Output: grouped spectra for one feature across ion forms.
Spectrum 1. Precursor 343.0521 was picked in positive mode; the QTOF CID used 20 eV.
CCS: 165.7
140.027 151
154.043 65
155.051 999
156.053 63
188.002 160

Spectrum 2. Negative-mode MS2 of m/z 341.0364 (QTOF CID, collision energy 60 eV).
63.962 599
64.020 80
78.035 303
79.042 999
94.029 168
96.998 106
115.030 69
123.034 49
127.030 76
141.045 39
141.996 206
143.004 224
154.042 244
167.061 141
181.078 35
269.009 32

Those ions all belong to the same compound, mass 342.0448 from 343.0521 as [M+H]+; 342.0437 from 341.0364 as [M-H]-.
- what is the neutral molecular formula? C14H15ClN2O4S
- Fragment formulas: from the [M-H]- precursor, 154.042 C8H9ClN-; 141.996 C5H4NO2S-; 79.042 C5H5N-; 78.035 C5H4N-; 63.962 O2S-
- SMILES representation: CCN(c1ccccc1Cl)S(=O)(=O)c1cc(C(=O)O)n(C)c1
- Name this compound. 4-[(2-chlorophenyl)(ethyl)sulfamoyl]-1-methyl-1H-pyrrole-2-carboxylic acid
